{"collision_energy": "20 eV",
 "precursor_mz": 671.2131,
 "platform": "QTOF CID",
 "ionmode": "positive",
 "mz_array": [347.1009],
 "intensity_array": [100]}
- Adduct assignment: [2M+Na]+
- what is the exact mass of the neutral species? 324.1110
- Which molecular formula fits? C18H16N2O4
